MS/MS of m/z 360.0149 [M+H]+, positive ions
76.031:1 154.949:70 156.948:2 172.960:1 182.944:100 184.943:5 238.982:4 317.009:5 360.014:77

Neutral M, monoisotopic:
359.0070
From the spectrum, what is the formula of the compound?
C16H11BrFN3O
Index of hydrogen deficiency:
12
Identify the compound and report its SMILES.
O=C(Nc1cnn(-c2ccccc2F)c1)c1cccc(Br)c1
MS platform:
Bruker timsTOF Pro 2
Which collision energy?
20/40/60 eV combined
CCS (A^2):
179.9
